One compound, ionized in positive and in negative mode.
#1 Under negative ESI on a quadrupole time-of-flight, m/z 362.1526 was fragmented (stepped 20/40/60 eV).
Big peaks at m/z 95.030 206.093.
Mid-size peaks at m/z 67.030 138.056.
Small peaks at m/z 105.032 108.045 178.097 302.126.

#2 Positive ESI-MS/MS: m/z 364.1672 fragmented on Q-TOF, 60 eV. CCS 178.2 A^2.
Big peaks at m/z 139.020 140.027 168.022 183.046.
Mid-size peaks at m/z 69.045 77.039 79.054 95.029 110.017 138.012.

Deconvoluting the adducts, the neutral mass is 363.1599 from 362.1526 as [M-H]-; 363.1599 from 364.1672 as [M+H]+.
{"formula": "C18H22FN3O4", "fragments": "from the [M-H]- precursor, 206.093 C10H12N3O2-, 178.097 C9H12N3O-, 138.056 C7H8NO2-, 95.030 C6H4F-, 67.030 C3H3N2-", "smiles": "COc1ccc(F)c(C(=O)NC2CC(Cn3cccn3)CC2O)c1OC", "name": "rac-6-fluoro-N-[(1R,2R)-2-hydroxy-4-[(1H-pyrazol-1-yl)methyl]cyclopentyl]-2,3-dimethoxybenzamide"}
